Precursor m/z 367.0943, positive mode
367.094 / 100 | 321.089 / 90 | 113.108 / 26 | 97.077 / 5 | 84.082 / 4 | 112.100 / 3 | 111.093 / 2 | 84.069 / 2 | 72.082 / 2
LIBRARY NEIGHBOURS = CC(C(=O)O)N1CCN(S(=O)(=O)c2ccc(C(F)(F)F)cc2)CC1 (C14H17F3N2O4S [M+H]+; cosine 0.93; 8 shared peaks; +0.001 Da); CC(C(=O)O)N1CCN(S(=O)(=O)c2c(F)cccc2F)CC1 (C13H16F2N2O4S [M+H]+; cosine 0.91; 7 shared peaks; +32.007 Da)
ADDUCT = [M+H]+
FORMULA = C14H17F3N2O4S
NEUTRAL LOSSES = CH2O2 (formic acid (or H2O + CO)) to 321.089
SMILES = O=S(=O)(c1cccc(C(F)(F)F)c1)N1CCN(C(C)C(=O)O)CC1
INSTRUMENT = Bruker timsTOF Pro 2
COLLISION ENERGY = stepped 20/40/60 eV
CCS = 182.0
